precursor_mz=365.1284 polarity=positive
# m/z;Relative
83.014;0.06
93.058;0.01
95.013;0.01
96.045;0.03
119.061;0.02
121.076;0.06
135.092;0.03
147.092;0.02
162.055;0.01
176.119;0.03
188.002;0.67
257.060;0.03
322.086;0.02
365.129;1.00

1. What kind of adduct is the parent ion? [M+H]+
2. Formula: C16H20N4O4S
3. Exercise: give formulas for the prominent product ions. 257.060 C10H13N2O4S+, 188.002 C6H6NO4S+, 121.076 C7H9N2+
4. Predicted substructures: amide, sulfonamide, pyridine, piperazine, furan
5. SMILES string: CNS(=O)(=O)c1cc(C(=O)N2CCN(c3cnccc3C)CC2)co1
6. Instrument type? Bruker timsTOF Pro 2
7. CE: 20/40/60 eV combined
8. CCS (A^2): 173.6
